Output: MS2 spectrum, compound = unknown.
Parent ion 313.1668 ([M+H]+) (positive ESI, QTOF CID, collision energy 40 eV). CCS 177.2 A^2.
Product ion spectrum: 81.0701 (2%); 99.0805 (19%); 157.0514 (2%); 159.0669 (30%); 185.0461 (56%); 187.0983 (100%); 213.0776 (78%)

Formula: C17H20N4O2
Smiles: CCn1c(NC(=O)C2CCCOC2C)nc2cc(C#N)ccc21
